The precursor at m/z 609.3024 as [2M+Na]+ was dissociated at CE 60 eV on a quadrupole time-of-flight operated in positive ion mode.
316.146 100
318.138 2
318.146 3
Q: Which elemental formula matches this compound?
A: C15H23N3OS
Q: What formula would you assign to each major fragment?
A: 316.146 C15H23N3NaOS+
